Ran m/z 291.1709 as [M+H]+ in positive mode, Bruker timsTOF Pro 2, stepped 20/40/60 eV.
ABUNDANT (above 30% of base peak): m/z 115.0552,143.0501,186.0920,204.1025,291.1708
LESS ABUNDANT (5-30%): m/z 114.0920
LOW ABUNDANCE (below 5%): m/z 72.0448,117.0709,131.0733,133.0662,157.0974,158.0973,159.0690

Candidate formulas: C13H23FN2O4 (-1.9 ppm), C16H22N2O3 (+2.0 ppm), C11H23ClN6O (+5.0 ppm); 14 CHNOPSFCl formulas within 10 ppm. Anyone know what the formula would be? C16H22N2O3. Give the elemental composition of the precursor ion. C16H23N2O3+. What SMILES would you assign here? O=C(NCCN1CCOCC1)C1(O)Cc2ccccc2C1.
